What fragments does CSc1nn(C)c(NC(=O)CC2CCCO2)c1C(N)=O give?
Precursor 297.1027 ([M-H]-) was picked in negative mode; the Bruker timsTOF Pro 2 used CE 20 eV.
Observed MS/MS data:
LOW (<5%):
233.1029
MID (5-30%):
111.0437; 121.0498; 279.0921
HIGH (>30%):
139.0629; 185.0500; 251.1146; 297.1027
